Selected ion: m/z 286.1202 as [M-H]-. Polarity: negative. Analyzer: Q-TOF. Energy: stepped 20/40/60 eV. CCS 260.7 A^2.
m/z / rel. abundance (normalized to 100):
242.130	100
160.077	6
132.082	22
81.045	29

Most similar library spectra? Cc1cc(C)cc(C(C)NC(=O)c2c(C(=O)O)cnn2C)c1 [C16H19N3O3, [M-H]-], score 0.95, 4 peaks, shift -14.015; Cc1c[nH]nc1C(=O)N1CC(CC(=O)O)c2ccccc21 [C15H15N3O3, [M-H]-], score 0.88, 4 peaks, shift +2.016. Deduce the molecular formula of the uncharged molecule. C15H17N3O3. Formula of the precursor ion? C15H16N3O3-. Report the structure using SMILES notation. Cc1cc(C)cc(C(NC(=O)c2ccnn2C)C(=O)O)c1.
